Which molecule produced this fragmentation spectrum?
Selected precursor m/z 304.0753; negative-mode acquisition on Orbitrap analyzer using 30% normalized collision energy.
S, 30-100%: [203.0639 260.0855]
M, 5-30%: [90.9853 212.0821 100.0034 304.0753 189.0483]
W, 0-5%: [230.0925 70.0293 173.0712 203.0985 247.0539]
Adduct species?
[M-H]-
What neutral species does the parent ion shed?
CO2 (carbon dioxide) to 260.0855
Give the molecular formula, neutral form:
C14H15N3O3S
Please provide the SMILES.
Nc1c(C(=O)NCC(=O)O)sc2nc3c(cc12)CCCC3
